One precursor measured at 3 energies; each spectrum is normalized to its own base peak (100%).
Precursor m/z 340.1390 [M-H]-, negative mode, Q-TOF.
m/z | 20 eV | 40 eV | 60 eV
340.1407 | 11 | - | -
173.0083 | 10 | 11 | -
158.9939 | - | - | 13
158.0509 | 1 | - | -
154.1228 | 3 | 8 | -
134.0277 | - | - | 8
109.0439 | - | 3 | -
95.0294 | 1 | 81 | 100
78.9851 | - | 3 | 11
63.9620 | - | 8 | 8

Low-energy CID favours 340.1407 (C17H23FNO3S-), whereas high-energy CID favours 95.0294 (C6H4F-).
Formula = C17H24FNO3S
Smiles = C1(C(=O)NCCS(=O)(=O)c2ccc(F)cc2)CCC(C)(C)CC1
